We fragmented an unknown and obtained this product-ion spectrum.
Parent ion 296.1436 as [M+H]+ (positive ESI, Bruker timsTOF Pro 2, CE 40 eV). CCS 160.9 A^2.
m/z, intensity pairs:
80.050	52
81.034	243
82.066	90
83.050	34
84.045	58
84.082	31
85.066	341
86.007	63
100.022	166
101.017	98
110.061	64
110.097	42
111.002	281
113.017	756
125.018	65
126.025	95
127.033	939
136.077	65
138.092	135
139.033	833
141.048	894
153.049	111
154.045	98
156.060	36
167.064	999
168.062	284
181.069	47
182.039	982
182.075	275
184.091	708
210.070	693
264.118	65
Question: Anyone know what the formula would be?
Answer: C14H21N3O2S
Question: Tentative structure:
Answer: C(OC)(C(=O)N1CCCN(c2nccs2)CC1)C1CC1
Question: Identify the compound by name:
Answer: 2-cyclopropyl-2-methoxy-1-[4-(1,3-thiazol-2-yl)-1,4-diazepan-1-yl]ethan-1-one
